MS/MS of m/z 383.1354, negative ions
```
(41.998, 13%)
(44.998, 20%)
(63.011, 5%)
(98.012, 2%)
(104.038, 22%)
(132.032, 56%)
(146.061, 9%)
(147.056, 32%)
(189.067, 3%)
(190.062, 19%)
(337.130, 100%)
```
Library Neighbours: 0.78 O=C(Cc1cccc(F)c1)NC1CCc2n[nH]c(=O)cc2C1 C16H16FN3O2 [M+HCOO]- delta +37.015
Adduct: [M+HCOO]-
Formula: C18H18N4O3
Fragments: 337.130 C18H17N4O3-; 147.056 C8H7N2O-; 132.032 C7H4N2O-
Diagnostic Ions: 41.998 = cyanate
Groups: amide; methoxy; benzene ring; pyridine; pyrazole
Smiles: COc1ccn2ncc(C(=O)NC(Cc3ccccc3)C(N)=O)c2c1
Instrument: Orbitrap ID-X, MSn scans merged into one pseudo-MS2
Collision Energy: stepped or merged NCE 15/20/40/60
